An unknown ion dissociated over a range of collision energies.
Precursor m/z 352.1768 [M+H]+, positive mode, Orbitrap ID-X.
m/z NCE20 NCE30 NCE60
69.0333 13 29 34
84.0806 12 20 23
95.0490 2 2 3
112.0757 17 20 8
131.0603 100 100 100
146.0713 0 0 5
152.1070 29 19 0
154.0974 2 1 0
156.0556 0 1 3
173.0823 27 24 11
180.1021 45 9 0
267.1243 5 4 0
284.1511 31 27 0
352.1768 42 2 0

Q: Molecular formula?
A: C19H21N5O2
Q: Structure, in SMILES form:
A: C1CC1C(=O)N1CCCC(c2nc(Cc3ccc4[nH]ncc4c3)no2)C1
